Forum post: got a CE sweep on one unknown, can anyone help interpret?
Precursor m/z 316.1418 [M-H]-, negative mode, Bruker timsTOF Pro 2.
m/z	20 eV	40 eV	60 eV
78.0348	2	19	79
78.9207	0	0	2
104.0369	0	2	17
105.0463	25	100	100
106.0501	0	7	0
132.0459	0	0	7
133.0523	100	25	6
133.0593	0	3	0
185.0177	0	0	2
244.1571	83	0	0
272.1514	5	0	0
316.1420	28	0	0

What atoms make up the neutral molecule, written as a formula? C15H19N5O3. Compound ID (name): 2-(N-cyclohexyl-1-{3-methyl-3H-[1,2,3]triazolo[4,5-b]pyridin-7-yl}formamido)acetic acid. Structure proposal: Cn1nnc2c(C(=O)N(CC(=O)O)C3CCCCC3)ccnc21.
